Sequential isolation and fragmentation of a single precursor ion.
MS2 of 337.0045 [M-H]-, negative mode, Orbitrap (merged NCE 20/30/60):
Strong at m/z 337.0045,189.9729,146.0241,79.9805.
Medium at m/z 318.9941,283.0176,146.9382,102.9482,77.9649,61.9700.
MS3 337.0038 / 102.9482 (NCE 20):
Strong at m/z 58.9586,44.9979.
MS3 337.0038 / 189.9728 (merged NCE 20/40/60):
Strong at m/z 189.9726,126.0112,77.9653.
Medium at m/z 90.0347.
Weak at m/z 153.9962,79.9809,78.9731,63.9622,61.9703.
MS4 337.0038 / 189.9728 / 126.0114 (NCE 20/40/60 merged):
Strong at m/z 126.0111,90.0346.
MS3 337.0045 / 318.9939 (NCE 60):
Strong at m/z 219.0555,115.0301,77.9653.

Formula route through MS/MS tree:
C14H10ClN2O4S-, minus C8H5NO2 gives C6H5ClNO2S-, minus O2S gives C6H5ClN-
C14H10ClN2O4S-, minus H2O gives C14H8ClN2O3S-
Elemental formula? C14H11ClN2O4S
Canonical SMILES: NS(=O)(=O)c1cc(C2(O)NC(=O)c3ccccc32)ccc1Cl
Any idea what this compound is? chlorthalidone
